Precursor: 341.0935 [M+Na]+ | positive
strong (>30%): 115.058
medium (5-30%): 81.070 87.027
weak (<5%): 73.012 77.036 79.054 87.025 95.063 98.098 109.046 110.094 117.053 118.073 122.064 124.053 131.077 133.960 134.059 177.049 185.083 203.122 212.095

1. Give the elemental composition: C16H18N2O3S
2. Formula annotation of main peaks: 115.058 C6H11S+; 87.027 C4H7S+; 81.070 C6H9+
3. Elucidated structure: Cc1nnc(-c2cccc(C(=O)OCC3CCSCC3)c2)o1
4. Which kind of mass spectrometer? Bruker timsTOF Pro 2
5. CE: 60 eV
6. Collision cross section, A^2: 179.6
